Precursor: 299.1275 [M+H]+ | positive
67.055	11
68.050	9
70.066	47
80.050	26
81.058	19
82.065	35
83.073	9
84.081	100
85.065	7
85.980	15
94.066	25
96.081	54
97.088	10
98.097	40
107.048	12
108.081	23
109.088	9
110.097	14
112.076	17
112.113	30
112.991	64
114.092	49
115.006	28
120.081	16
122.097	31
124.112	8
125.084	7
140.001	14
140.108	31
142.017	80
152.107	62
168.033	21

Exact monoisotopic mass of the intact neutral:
298.1197
Formula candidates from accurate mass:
C13H19ClN4O2 (+1.9 ppm), C15H19FO5 (-4.8 ppm), C11H23O7P (+7.0 ppm); 36 CHNOPSFCl formulas within 10 ppm
Formula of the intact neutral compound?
C13H19ClN4O2
Assigned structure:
OCC1(CNc2ncc(Cl)cn2)COCC2CCCN21
Instrument:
Bruker timsTOF Pro 2
Energy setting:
60 eV
CCS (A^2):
164.6
